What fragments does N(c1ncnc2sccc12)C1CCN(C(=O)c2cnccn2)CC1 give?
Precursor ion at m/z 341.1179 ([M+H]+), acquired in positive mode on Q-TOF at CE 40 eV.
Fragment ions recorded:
strong (>30%): 79.0292 107.0244 136.0510 152.0284
medium (5-30%): 110.0606 135.0014 164.0284 190.0981
Ion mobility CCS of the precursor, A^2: 176.9
